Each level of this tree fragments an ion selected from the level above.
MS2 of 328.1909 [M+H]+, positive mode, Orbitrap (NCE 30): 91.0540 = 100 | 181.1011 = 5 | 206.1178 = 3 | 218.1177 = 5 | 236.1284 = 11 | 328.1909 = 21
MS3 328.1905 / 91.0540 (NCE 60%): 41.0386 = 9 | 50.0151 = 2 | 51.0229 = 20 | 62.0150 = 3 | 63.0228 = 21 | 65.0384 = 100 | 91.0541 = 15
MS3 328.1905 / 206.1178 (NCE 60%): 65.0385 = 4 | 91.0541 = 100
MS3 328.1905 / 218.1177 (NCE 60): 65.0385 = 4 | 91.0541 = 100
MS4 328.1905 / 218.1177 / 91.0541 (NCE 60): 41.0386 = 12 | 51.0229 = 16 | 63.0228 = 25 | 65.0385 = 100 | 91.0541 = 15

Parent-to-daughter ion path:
C20H26NO3+, minus C13H19NO3 gives C7H7+
C20H26NO3+, minus C8H10O gives C12H16NO2+
C20H26NO3+, minus C7H10O gives C13H16NO2+, minus C6H9NO2 gives C7H7+
formula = C20H25NO3
smiles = C(O)C1CN(Cc2ccccc2)CC(COCc2ccccc2)O1
